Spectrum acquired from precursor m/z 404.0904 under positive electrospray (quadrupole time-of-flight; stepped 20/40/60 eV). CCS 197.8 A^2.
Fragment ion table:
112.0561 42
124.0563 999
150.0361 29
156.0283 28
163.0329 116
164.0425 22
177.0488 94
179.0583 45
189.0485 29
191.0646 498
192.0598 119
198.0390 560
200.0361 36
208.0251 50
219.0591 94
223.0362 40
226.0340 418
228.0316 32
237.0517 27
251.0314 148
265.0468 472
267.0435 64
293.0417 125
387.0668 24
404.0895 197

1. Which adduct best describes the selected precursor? [M+H]+
2. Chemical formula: C19H18FN3O2S2
3. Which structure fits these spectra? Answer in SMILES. O=C(CSCc1nc2sc3c(c2c(=O)[nH]1)CCCC3)Nc1ccc(F)cc1
